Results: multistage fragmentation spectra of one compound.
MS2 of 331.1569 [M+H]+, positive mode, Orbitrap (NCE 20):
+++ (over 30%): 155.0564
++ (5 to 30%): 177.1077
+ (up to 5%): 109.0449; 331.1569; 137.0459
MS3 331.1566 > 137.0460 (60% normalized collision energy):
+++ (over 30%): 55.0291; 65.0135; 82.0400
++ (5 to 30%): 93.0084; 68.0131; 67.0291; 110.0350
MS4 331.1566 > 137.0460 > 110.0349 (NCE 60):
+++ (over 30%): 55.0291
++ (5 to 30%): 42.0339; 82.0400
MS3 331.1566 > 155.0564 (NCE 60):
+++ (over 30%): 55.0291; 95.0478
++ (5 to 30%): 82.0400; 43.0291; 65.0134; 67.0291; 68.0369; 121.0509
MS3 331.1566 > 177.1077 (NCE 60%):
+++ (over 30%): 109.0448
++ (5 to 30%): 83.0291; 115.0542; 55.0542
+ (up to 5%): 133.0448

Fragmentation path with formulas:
C17H20FN4O2+ -(C12H15FO)-> C5H5N4O+ -(CHN)-> C4H4N3O+
C17H20FN4O2+ -(C12H13F)-> C5H7N4O2+
C17H20FN4O2+ -(C5H6N4O2)-> C12H14F+
1. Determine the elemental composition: C17H19FN4O2
2. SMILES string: O=C(NO)c1cnc(NC2(c3cccc(F)c3)CCCCC2)nc1
